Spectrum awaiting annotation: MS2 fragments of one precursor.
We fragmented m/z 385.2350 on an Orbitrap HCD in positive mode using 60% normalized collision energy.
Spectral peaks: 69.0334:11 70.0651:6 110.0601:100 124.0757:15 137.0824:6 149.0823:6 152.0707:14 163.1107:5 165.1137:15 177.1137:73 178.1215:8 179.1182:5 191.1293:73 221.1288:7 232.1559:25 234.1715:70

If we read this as [M+H]+, the neutral should be 385.2350 - 1.0073 = 384.2277 Da.
26 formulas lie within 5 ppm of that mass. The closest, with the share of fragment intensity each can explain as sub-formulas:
C20H28N6O2 +0.9 ppm, 100%
C17H29FN6O3 -2.1 ppm, 100%
C18H33N4O3P -3.4 ppm, 84%
C19H33ClN4O2 -3.9 ppm, 84%
Parsimony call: C20H28N6O2 (+0.9 ppm, RDBE 10) beats C17H29FN6O3, which covers the fragments equally but needs more heteroatom kinds.
Main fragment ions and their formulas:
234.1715 C12H20N5+, loss of C8H9NO2
232.1559 C12H18N5+, loss of C8H11NO2
191.1293 C10H15N4+, loss of C10H14N2O2
177.1137 C9H13N4+, loss of C11H16N2O2
165.1137 C8H13N4+, loss of C12H16N2O2
152.0707 C8H10NO2+, loss of C12H19N5
124.0757 C7H10NO+, loss of C13H19N5O
110.0601 C6H8NO+, loss of C14H21N5O
69.0334 C4H5O+, loss of C16H24N6O
Each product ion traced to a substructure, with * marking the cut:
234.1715 *N1CCN(C2=CC3=NC(CC)CN3C=N2)CC1
232.1559 *N1CCN(C2=CC3=NC(CC)CN3C=N2)CC1
165.1137 *N(*)C1=CC2=NC(CC)CN2C=N1
152.0707 *C(=O)CCc1c(C)noc1C
Best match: 3-(3,5-DIMETHYL-1,2-OXAZOL-4-YL)-1-(4-{2-ETHYL-2H,3H-IMIDAZO[1,2-C]PYRIMIDIN-7-YL}PIPERAZIN-1-YL)PROPAN-1-ONE (C20H28N6O2), SMILES O=C(CCc1c(C)noc1C)N1CCN(C2=CC3=NC(CC)CN3C=N2)CC1
